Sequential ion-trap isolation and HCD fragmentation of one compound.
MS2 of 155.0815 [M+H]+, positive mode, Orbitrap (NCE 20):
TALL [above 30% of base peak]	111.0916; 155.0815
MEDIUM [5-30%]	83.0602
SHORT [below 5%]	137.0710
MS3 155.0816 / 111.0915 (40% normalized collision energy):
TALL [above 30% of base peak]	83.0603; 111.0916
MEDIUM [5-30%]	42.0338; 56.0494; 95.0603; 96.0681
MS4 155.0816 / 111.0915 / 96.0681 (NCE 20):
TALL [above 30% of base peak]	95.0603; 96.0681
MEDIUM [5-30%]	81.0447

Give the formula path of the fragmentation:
C7H11N2O2+, minus CO2 gives C6H11N2+, minus CH3 gives C5H8N2+
What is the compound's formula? C7H10N2O2. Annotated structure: CCc1c(C(=O)O)cnn1C. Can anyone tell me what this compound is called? 5-ethyl-1-methyl-1H-pyrazole-4-carboxylic acid.
